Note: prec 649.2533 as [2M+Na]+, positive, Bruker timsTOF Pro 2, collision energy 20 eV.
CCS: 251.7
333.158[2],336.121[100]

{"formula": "C18H19NO4", "precursor_ion": "C36H38N2NaO8+", "fragments": "336.121 C18H19NNaO4+"}
